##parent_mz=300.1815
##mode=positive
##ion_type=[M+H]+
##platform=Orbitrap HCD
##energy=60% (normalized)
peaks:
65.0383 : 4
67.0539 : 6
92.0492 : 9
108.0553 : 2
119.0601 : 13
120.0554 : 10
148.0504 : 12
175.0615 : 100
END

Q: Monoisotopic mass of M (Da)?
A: 299.1746
Q: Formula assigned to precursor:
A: C16H22N5O+
Q: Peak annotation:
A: 175.0615 C8H7N4O+; 148.0504 C7H6N3O+; 120.0554 C6H6N3+; 92.0492 C6H6N+; 67.0539 C5H7+; 65.0383 C5H5+
Q: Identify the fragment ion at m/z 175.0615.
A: C8H7N4O+
Q: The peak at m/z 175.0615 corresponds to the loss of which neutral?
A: C8H15N
Q: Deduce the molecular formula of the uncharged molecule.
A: C16H21N5O
Q: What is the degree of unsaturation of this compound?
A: 9
Q: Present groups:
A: amide; pyrazole
Q: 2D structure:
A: Cn1ccc(-c2[nH]ncc2C(=O)NC2CC23CCCCC3)n1
